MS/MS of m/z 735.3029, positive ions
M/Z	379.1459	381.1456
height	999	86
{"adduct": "[2M+Na]+", "neutral_mass": "356.1558", "formula": "C20H24N2O2S", "instrument": "Bruker timsTOF Pro 2", "collision_energy": "stepped 20/40/60 eV", "ccs": "270.1"}
